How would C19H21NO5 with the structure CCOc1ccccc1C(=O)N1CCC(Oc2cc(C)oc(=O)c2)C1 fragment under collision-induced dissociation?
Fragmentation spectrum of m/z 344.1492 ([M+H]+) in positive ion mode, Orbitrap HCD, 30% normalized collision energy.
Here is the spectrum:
dominant [over 30%] at m/z 121.0651; 149.0603.
intermediate [5 to 30%] at m/z 127.0394.
minor [up to 5%] at m/z 131.0496; 218.1190.
